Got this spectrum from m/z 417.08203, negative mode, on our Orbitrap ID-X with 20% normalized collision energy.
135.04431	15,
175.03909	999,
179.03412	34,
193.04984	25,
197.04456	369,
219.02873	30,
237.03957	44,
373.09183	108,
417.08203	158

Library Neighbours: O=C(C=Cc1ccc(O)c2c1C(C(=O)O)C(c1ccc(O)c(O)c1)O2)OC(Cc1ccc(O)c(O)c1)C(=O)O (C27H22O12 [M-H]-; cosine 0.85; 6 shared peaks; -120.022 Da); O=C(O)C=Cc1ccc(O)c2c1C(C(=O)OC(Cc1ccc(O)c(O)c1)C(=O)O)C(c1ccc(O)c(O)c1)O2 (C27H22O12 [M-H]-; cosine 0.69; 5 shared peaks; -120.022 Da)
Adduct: [M-H]-
Neutral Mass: 418.0900
Formula: C20H18O10
Fragments: 373.09183 C19H17O8-; 237.03957 C11H9O6-; 197.04456 C9H9O5-; 179.03412 C9H7O4-; 175.03909 C10H7O3-
Neutral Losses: CO2 (carbon dioxide) to 373.09183
Np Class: Shikimates and Phenylpropanoids; Phenylpropanoids (C6-C3)
Groups: carboxylic acid, ester, phenol, benzene ring
Smiles: O=C(O)Cc1c(C=CC(=O)OC(Cc2ccc(O)c(O)c2)C(=O)O)ccc(O)c1O
Name: Salvianolic acid D
